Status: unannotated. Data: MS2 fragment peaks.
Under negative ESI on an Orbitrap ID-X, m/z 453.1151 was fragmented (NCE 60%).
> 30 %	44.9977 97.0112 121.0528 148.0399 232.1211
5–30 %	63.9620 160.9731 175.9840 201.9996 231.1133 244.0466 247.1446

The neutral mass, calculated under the [M+HCOO]- assumption, is 453.1151 - 44.9982 = 408.1169 Da.
Accurate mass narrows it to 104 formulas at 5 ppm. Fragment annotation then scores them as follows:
C14H25ClN6O2S2 0.0 ppm, 98%
C13H25N6O3PS2 +0.4 ppm, 98%
C16H22F2N2O6S +0.6 ppm, 100%
C19H24N2O4S2 -2.1 ppm, 100%
Result: C19H24N2O4S2 (-2.1 ppm, RDBE 9). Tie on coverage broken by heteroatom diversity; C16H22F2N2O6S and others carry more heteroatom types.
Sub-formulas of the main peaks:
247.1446 C14H19N2O2-, loss of C6H6O4S2
231.1133 C13H15N2O2-, loss of C7H10O4S2
201.9996 C7H8NO2S2-, loss of C13H17NO4
160.9731 C5H5O2S2-, loss of C15H20N2O4
148.0399 C8H6NO2-, loss of C12H19NO4S2
121.0528 C7H7NO-, loss of C13H18NO5S2
97.0112 C5H5S-, loss of C15H20N2O6S
Fragment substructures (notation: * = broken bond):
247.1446 *N1CCCC(C(=O)Nc2ccc(OC)c(C)c2)C1
160.9731 *S(=O)(=O)c1ccc(C)s1
97.0112 *c1ccc(C)s1
The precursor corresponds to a C19H24N2O4S2 species with structure COc1ccc(NC(=O)C2CCCN(S(=O)(=O)c3ccc(C)s3)C2)cc1C.
